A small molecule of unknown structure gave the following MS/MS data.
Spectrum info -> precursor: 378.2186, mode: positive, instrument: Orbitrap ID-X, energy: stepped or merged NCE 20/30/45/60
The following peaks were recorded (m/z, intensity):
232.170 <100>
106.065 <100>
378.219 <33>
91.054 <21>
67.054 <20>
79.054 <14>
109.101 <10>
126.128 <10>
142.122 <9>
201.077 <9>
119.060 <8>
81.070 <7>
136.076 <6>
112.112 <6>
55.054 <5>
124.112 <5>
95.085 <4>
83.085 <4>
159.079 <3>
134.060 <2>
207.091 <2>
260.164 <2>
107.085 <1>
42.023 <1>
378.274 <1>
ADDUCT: [M+H]+
FRAGMENTS: 232.170 C15H22NO+, 106.065 C7H8N+, 91.054 C7H7+, 79.054 C6H7+, 67.054 C5H7+
DIAGNOSTIC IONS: 91.054 = benzyl/tropylium
FORMULA: C23H27N3O2
RDBE: 12
GROUPS: amide, alcohol, benzene ring, imidazole
SMILES: c1cccc2ncn(C(C(=O)NC3CCCCCC3CO)c3ccccc3)c12
